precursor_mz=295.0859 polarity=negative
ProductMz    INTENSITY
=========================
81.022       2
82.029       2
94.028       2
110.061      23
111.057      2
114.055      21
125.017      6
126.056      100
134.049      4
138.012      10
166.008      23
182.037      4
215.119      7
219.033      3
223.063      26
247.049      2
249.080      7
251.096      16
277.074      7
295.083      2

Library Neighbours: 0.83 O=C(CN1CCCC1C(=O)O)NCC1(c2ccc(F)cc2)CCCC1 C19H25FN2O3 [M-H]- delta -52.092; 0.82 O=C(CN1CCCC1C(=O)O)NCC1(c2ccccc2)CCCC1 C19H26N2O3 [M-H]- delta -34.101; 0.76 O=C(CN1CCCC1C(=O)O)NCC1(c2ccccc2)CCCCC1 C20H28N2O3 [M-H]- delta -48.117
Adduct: [M-H]-
Candidate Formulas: C14H17ClN2O3 (+1.4 ppm), C10H10F2N8O (-4.7 ppm), C14H20Cl2F2 (+7.3 ppm), C7H11F3N8O2 (-8.5 ppm); 40 CHNOPSFCl formulas within 10 ppm
Formula: C14H17ClN2O3
Smiles: O=C(CN1CCCC1C(=O)O)NCc1cccc(Cl)c1
Instrument: Bruker timsTOF Pro 2
Collision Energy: 40 eV
Ccs: 172.1
